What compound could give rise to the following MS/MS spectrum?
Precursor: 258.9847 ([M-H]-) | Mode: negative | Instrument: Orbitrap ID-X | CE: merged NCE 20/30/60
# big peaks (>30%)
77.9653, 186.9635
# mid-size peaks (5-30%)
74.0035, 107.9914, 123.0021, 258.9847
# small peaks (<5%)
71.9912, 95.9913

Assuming [M-H]-, what neutral mass results? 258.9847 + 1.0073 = 259.9920 Da.
Within 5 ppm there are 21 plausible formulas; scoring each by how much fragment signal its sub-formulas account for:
C6H10FO6PS 0.0 ppm, 62%
C9H7ClFN2O2P +0.8 ppm, 65%
C8H8N2O4S2 -2.2 ppm, 100%
C9H7ClFN2O2P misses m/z 77.9653; C8H8N2O4S2 gets it as NO2S-.
Fragment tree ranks C8H8N2O4S2 first (-2.2 ppm, RDBE 6).
Peak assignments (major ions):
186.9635 C5H3N2O2S2-, loss of C3H4O2
107.9914 C5H2NS-, loss of C3H5NO4S
77.9653 NO2S-, loss of C8H7NO2S
Structural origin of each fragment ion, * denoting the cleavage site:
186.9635 *NS(=O)(=O)c1ccsc1C#N
107.9914 *c1ccsc1C#N
77.9653 *NS(*)(=O)=O
Hence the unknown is N#Cc1sccc1S(=O)(=O)NCCC(=O)O, corresponding to C8H8N2O4S2.
